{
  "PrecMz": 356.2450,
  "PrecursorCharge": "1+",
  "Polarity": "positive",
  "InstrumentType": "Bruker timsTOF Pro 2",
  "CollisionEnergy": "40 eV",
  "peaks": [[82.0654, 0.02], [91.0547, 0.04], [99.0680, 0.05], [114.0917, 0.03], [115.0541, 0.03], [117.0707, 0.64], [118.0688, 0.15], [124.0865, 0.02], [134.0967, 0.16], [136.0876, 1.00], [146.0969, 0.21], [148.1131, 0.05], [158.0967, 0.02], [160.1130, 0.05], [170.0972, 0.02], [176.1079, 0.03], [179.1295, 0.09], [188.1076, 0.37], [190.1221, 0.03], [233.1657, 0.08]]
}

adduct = [M+H]+
formula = C20H29N5O
smiles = CN(Cc1nnc(C2CC2)n1C)CC1OCCN(C)C1c1ccccc1
